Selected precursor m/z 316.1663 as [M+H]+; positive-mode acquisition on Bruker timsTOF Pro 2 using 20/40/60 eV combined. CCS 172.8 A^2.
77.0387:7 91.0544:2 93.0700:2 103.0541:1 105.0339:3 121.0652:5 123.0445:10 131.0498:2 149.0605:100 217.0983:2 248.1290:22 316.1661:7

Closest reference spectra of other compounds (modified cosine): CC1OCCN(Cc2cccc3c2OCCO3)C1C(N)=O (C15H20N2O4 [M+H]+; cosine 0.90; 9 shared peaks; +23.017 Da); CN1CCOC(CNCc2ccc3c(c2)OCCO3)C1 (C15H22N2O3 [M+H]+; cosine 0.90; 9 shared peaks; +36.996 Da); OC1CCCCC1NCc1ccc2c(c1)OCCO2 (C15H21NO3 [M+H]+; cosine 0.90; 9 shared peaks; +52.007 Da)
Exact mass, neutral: 315.1583
Formulas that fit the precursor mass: C8H23FN7O3P (+2.0 ppm), C17H21N3O3 (+2.3 ppm), C16H26ClNO3 (-3.5 ppm), C14H25ClF3NO (+4.3 ppm), C9H26ClN7OS (-5.7 ppm); 34 CHNOPSFCl formulas within 10 ppm
Empirical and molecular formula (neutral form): C17H21N3O3
Molecular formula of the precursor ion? C17H22N3O3+
Known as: 2-[(4R)-1-[(2,3-dihydro-1,4-benzodioxin-6-yl)methyl]-4-methoxypyrrolidin-2-yl]-1H-imidazole
Structure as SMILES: COC1CC(c2ncc[nH]2)N(Cc2ccc3c(c2)OCCO3)C1
